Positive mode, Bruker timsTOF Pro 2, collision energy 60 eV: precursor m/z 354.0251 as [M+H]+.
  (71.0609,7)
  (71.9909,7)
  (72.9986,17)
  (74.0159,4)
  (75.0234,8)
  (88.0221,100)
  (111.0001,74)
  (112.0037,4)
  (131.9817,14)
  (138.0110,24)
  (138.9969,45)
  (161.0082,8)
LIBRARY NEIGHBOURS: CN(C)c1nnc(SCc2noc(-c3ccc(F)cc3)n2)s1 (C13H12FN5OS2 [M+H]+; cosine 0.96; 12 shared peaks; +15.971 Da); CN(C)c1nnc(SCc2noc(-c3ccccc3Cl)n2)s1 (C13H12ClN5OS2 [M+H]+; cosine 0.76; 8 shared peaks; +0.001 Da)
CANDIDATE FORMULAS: C8H15ClF2N3O4PS (+0.2 ppm), C13H12ClN5OS2 (+1.8 ppm), C11H5F6N5S (+2.4 ppm), C12H17Cl2N3OS2 (-3.4 ppm), C15H12FNO4S2 (-3.8 ppm); 127 CHNOPSFCl formulas within 10 ppm
FORMULA: C13H12ClN5OS2
FRAGMENTS: 131.9817 C3H4N2S2+, 111.0001 C6H4Cl+, 75.0234 C6H3+, 74.0159 C6H2+
SMILES: CN(C)c1nnc(SCc2noc(-c3ccc(Cl)cc3)n2)s1
